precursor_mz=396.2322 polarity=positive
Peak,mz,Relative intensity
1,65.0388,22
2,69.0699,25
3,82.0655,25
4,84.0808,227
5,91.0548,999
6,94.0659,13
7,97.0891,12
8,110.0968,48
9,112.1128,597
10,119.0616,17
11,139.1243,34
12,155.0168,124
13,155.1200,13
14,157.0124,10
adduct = [M+H]+
neutral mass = 395.2243
candidate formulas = C20H33N3O3S (+1.7 ppm), C18H35F2N3S2 (+2.2 ppm), C18H30FN7S (-4.6 ppm); 48 CHNOPSFCl formulas within 10 ppm
formula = C20H33N3O3S
smiles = CCN1CCC(NC(=O)C(CC(C)C)NS(=O)(=O)c2ccc(C)cc2)CC1
name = N-(1-ethylpiperidin-4-yl)-4-methyl-2-(4-methylbenzenesulfonamido)pentanamide
instrument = Bruker timsTOF Pro 2
collision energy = 60 eV
ccs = 196.8
